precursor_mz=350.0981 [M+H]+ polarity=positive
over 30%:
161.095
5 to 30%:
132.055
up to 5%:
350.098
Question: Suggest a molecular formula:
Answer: C16H16FN3O3S
Question: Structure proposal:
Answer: CCn1cnc2cc(NS(=O)(=O)c3ccc(OC)c(F)c3)ccc21
Question: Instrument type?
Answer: Orbitrap ID-X
Question: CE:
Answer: 45% (normalized)
